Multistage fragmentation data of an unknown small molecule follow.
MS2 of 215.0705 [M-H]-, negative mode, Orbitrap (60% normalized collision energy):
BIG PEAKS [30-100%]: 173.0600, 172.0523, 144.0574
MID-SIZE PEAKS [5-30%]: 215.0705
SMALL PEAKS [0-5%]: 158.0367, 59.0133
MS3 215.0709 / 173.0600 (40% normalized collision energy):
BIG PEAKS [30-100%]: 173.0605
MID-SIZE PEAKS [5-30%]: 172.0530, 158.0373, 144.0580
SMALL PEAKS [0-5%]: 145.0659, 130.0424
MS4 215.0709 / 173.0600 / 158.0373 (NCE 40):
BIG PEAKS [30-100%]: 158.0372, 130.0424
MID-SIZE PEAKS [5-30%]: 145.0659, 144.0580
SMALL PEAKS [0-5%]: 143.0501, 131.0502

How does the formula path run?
C13H11O3-, minus C2H2O gives C11H9O2-, minus CH3 gives C10H6O2-
1. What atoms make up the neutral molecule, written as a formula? C13H12O3
2. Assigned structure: CC(=O)c1c(C)cc2cccc(O)c2c1O
3. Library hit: Nepodin
